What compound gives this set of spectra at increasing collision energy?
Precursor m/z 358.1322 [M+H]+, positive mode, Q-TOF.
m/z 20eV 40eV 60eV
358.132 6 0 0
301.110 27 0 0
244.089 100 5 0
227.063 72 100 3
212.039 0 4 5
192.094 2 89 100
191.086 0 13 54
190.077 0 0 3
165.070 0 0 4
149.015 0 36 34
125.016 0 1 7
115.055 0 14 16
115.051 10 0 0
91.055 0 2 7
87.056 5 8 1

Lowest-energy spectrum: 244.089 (C15H15ClN+) on top. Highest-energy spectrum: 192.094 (C15H12+) on top.
formula	C19H20ClN3O2
smiles	NCC(=O)NCC(=O)N1Cc2cc(Cl)ccc2CC1c1ccccc1
